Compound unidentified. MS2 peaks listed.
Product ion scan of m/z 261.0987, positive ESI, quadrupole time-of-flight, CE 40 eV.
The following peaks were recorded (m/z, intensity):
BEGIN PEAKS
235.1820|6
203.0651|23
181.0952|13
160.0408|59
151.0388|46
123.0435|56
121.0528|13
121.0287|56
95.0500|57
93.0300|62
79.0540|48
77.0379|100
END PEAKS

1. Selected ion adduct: [M+H]+
2. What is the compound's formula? C12H12N4O3
3. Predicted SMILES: O=C(O)c1cccc(OCc2nnnn2C2CC2)c1
